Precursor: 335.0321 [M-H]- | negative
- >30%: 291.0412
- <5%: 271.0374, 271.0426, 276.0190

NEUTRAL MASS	336.0392
FORMULA	C12H11F3N2O4S
SMILES	O=C(O)c1ccc(C(=O)NC2CCN(CC(F)(F)F)C2=O)s1
NAME	5-{[2-oxo-1-(2,2,2-trifluoroethyl)pyrrolidin-3-yl]carbamoyl}thiophene-2-carboxylic acid
INSTRUMENT	Bruker timsTOF Pro 2
COLLISION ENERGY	20 eV
CCS	188.9
